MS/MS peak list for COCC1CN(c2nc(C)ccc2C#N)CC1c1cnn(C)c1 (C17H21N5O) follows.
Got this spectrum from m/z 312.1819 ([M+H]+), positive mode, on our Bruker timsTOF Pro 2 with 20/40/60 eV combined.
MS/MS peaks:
major (above 30% of base peak): [146.0719 [C8H8N3+] 312.1826 [C17H22N5O+] 167.1186 [C9H15N2O+]]
moderate (5-30%): [119.0611 [C7H7N2+] 135.0923 [C8H11N2+] 117.0456 [C7H5N2+] 95.0615 [C5H7N2+] 90.0347 [C6H4N+] 280.1564 [C16H18N5+] 92.0504 [C6H6N+] 121.0767 [C7H9N2+]]
Ion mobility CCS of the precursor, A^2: 181.0
